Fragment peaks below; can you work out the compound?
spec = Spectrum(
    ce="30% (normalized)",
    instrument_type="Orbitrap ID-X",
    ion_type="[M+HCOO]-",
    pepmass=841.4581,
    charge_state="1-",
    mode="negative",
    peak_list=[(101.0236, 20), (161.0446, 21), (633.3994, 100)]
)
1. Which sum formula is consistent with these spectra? C42H68O14
2. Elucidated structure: CC1(C)CCC2(C(=O)OC3OC(CO)C(O)C(O)C3O)C(O)CC3(C)C(=CCC4C5(C)CCC(OC6OC(CO)C(O)C(O)C6O)C(C)(C)C5CCC43C)C2C1
3. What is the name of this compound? Eclalbasaponin I
4. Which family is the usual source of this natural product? Asteraceae
